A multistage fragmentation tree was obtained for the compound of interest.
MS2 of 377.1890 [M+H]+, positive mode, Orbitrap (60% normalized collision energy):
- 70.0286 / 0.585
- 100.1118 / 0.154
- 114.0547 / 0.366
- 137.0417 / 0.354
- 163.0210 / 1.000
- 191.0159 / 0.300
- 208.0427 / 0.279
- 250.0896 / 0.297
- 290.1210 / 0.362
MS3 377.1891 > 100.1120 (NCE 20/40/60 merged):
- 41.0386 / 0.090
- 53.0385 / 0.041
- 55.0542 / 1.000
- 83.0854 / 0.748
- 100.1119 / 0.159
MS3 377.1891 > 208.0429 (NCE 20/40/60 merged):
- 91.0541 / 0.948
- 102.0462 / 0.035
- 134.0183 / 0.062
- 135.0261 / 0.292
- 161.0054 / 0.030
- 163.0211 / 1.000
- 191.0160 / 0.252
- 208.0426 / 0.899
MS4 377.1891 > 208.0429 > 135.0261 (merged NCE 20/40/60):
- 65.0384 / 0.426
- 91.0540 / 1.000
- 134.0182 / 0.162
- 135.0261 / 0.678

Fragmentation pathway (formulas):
C20H29N2O3S+ -(C14H15NO3S)-> C6H14N+
C20H29N2O3S+ -(C10H19NO)-> C10H10NO2S+ -(C2H3NO2)-> C8H7S+
FORMULA: C20H28N2O3S
SMILES: O=C(NC1CCCCC1)C1CCc2sc(C(=O)N3CCOCC3)cc2C1
NAME: N-CYCLOHEXYL-2-(MORPHOLINE-4-CARBONYL)-4,5,6,7-TETRAHYDRO-1-BENZOTHIOPHENE-5-CARBOXAMIDE
